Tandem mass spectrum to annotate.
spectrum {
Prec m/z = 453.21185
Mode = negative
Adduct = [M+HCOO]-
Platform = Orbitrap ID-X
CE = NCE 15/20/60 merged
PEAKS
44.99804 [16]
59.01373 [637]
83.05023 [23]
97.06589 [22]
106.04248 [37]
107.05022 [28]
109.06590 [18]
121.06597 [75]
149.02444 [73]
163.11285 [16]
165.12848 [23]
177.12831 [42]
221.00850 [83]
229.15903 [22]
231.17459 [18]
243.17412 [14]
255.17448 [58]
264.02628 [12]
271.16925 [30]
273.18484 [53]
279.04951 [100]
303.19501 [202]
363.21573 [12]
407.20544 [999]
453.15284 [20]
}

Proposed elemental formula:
C22H32O7
Identify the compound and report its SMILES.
OC12CC3C(C(C)C1=CC(=O)O2)C(O)C(OC(C)=O)C1C(C)(CO)CCCC31C
